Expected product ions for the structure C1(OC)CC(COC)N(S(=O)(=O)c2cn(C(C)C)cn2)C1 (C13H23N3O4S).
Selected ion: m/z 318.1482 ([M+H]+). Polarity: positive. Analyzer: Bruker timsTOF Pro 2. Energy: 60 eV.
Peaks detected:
M/Z       Abund (%) annotation
-----------------------------
157.044   4.8       C6H9N2OS+
130.992   42.5      C3H3N2O2S+
116.004   3.8
114.997   22.0      C3H3N2OS+
113.085   8.1       C6H11NO+
109.077   12.8      C6H9N2+
108.069   4.6       C6H8N2+
107.061   4.9       C6H7N2+
100.077   7.9       C5H10NO+
99.002    5.2
98.061    100.0     C5H8NO+
95.061    4.9       C5H7N2+
94.066    4.3       C6H8N+
87.002    36.0      C2H3N2S+
83.061    10.2
82.066    17.2      C5H8N+
81.058    8.4       C5H7N+
81.046    12.9
80.051    53.3      C5H6N+
68.051    12.3      C4H6N+
Collision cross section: 171.4
